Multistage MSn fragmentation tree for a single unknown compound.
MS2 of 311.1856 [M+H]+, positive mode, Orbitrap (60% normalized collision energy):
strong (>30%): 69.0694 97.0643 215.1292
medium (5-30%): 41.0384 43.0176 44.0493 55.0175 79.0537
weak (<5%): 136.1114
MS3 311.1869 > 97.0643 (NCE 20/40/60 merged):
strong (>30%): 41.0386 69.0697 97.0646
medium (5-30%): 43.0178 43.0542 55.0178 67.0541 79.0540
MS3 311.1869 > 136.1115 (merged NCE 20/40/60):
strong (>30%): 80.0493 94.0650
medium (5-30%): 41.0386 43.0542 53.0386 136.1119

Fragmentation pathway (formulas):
C18H23N4O+ -(C12H14N4)-> C6H9O+
C18H23N4O+ -(C9H9N3O)-> C9H14N+
So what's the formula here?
C18H22N4O
SMILES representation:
CC1(C)CC1C(=O)N1CC2CN(c3ccc(C#N)cn3)CC2C1
